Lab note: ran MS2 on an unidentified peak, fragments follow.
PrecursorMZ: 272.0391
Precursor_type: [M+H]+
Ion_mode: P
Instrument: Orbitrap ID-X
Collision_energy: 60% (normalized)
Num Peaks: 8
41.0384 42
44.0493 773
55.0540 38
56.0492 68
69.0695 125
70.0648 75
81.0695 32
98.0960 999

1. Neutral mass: 271.0320
2. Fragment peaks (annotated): 98.0960 C6H12N+, 81.0695 C6H9+, 70.0648 C4H8N+, 69.0695 C5H9+, 56.0492 C3H6N+, 55.0540 C4H7+, 44.0493 C2H6N+, 41.0384 C3H5+
3. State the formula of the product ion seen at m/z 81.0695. C6H9+
4. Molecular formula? C10H14BrN3O
5. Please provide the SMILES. C(Oc1ncc(Br)cn1)C1CCCNC1
